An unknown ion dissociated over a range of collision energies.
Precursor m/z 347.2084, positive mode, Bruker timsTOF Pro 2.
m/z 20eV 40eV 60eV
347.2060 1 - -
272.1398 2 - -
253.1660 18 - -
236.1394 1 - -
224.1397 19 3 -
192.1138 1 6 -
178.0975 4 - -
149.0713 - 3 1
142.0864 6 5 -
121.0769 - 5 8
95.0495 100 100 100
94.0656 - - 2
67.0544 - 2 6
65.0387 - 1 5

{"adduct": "[M+H]+", "formula": "C18H26N4O3", "smiles": "c1cc(C)c(CNCC2CC(=O)N(CCOC)C2c2cnn(C)c2)o1"}
